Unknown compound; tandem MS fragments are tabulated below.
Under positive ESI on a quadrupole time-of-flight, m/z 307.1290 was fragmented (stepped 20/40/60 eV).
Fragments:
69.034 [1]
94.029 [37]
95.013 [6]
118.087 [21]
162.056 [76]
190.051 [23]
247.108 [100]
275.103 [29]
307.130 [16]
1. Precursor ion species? [M+H]+
2. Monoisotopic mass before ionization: 306.1216
3. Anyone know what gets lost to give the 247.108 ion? C2H4O2
4. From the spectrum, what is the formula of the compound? C15H18N2O5
5. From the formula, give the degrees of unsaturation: 8
6. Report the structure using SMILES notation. O=C(Cc1nc(-c2ccco2)oc1C)N(C)C(C)C(=O)OC
7. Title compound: methyl 2-{2-[2-(furan-2-yl)-5-methyl-1,3-oxazol-4-yl]-N-methylacetamido}propanoate
